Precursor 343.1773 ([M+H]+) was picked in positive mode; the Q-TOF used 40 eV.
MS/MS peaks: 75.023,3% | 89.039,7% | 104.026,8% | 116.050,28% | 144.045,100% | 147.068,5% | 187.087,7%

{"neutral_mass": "342.1692", "formula": "C18H22N4O3", "rdbe": "10", "smiles": "C1CCC(O)C1C1COCCN1C(=O)c1ccc(-n2ccnn2)cc1"}
